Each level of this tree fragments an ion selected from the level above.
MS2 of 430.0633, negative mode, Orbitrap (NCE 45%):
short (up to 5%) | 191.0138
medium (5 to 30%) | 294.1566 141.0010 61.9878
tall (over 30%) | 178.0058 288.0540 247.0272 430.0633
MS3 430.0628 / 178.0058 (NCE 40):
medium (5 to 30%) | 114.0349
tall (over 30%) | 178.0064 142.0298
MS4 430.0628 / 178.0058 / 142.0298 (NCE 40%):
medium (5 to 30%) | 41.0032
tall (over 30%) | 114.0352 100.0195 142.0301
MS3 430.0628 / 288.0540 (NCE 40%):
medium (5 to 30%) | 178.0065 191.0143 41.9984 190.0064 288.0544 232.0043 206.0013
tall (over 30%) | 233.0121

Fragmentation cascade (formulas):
C20H17ClN3O4S-, minus C6H6O2S gives C14H11ClN3O2-
{"adduct": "[M-H]-", "formula": "C20H18ClN3O4S", "smiles": "O=C(c1cc(=O)[nH]c2ccc(Cl)cc12)N1CCN(S(=O)(=O)c2ccccc2)CC1"}
